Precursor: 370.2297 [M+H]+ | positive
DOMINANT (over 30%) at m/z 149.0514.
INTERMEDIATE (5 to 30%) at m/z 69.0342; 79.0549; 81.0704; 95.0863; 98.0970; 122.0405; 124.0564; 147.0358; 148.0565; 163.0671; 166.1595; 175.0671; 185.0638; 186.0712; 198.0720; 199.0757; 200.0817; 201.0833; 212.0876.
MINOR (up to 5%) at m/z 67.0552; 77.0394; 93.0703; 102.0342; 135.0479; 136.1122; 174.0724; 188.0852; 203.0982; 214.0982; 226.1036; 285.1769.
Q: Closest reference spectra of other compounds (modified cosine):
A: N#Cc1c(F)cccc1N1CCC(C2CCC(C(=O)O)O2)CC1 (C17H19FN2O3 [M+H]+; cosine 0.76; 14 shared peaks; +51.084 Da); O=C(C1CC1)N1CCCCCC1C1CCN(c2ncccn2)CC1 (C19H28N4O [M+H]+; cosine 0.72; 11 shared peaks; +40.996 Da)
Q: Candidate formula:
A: C22H28FN3O
Q: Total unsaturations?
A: 10
Q: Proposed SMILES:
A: N#Cc1c(F)cccc1N1CCC(C2CCCCCN2C(=O)C2CC2)CC1
Q: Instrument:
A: Bruker timsTOF Pro 2
Q: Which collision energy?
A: 60 eV
Q: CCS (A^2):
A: 186.0
